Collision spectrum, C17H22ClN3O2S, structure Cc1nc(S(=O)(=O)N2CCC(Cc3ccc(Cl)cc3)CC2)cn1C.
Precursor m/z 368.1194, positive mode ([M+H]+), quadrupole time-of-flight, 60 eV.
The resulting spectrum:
**major** 82.066 95.061 125.016 129.071 159.023 208.089
**moderate** 68.050 69.058 74.006 97.077 101.017 115.033 115.055 128.062 130.074 144.094 151.032 163.032
